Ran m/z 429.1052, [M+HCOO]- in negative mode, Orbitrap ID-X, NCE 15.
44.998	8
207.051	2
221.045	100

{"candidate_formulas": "C16H18F2N4O3S (+0.6 ppm), C12H17N8O5P (+2.7 ppm), C17H11F3N8 (+2.9 ppm), C19H12N8O2 (-3.4 ppm), C17H20O10 (+3.5 ppm); 77 CHNOPSFCl formulas within 5 ppm", "formula": "C17H20O10", "fragments": "221.045 C11H9O5-, 44.998 CHO2-", "rdbe": "8", "class": "Phenylpropanoids and polyketides > Coumarins and derivatives > Coumarin glycosides", "np_class": "Shikimates and Phenylpropanoids > Coumarins", "smiles": "COc1cc2ccc(=O)oc2c(OC)c1OC1OC(CO)C(O)C(O)C1O", "name": "Calycanthoside"}
